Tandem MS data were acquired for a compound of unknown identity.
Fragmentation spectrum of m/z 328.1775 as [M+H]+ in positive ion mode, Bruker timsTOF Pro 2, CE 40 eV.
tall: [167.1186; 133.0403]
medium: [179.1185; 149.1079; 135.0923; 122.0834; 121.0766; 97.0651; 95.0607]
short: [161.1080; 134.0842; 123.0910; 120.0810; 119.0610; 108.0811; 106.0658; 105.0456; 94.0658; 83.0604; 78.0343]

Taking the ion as [M+H]+, the neutral mass is 328.1775 - 1.0073 = 327.1702 Da.
30 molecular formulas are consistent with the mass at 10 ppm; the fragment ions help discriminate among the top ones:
C14H22FN5O3 -1.4 ppm, 99%
C17H21N5O2 +2.1 ppm, 98%
C15H26N3O3P -2.9 ppm, 98%
C14H25N5O2S -8.2 ppm, 98%
Fragment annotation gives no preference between C17H21N5O2 and C14H22FN5O3; C17H21N5O2 is the formula (+2.1 ppm, RDBE 10).
Can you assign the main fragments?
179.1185 C10H15N2O+, loss of C7H7N3O
167.1186 C9H15N2O+, loss of C8H7N3O
149.1079 C9H13N2+, loss of C8H9N3O2
135.0923 C8H11N2+, loss of C9H11N3O2
133.0403 C7H5N2O+, loss of C10H17N3O
122.0834 C7H10N2+, loss of C10H12N3O2
121.0766 C7H9N2+, loss of C10H13N3O2
97.0651 C6H9O+, loss of C11H13N5O
95.0607 C5H7N2+, loss of C12H15N3O2
Correct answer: Cn1nccc1C1OCCCC1CNC(=O)c1ccc(C#N)n1C with formula C17H21N5O2
